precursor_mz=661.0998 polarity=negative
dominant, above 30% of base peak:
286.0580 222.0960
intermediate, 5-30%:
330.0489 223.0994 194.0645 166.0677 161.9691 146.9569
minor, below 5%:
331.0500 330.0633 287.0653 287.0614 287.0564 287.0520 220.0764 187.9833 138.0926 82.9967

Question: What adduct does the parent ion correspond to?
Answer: [2M-H]-
Question: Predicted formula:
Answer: C13H17NO5S2
Question: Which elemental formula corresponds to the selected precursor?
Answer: C26H33N2O10S4-
Question: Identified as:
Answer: 4-{[4-(1-hydroxycyclopropyl)piperidin-1-yl]sulfonyl}thiophene-2-carboxylic acid
Question: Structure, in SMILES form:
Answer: O=C(O)c1cc(S(=O)(=O)N2CCC(C3(O)CC3)CC2)cs1
Question: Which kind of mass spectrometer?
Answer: Bruker timsTOF Pro 2
Question: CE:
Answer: 40 eV
Question: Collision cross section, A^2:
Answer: 239.1
